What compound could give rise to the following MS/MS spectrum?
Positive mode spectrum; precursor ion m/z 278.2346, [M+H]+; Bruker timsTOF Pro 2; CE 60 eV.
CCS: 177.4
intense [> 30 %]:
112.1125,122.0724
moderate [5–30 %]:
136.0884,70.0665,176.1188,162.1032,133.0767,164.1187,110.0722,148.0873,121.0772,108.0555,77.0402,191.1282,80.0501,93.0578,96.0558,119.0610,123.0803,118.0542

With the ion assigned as [M+H]+, the free molecule has mass 278.2346 - 1.0073 = 277.2273.
Searched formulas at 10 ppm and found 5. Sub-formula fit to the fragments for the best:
C12H28FN5O -1.7 ppm, 52%
C15H27N5 +2.4 ppm, 100%
C12H31N5S -9.7 ppm, 35%
C15H27N5 explains the most fragment signal, so it is taken as the formula (+2.4 ppm, 5 rings plus double bonds).
Assign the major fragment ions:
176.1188 C10H14N3+, loss of C5H14N2
164.1187 C9H14N3+, loss of C6H14N2
162.1032 C9H12N3+, loss of C6H16N2
136.0884 C7H10N3+, loss of C8H18N2
133.0767 C8H9N2+, loss of C7H19N3
122.0724 C6H8N3+, loss of C9H20N2
112.1125 C7H14N+, loss of C8H14N4
110.0722 C5H8N3+, loss of C10H20N2
70.0665 C4H8N+, loss of C11H20N4
Fragment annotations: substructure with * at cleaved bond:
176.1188 *CCN1CCCC(c2cc(*)[nH]n2)C1
164.1187 *CN1CCCC(c2cc(*)[nH]n2)C1
162.1032 *CN1CCCC(c2cc(*)[nH]n2)C1
Candidate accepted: CCCN1CCCC(c2cc(N3CCNCC3)[nH]n2)C1, C15H27N5.
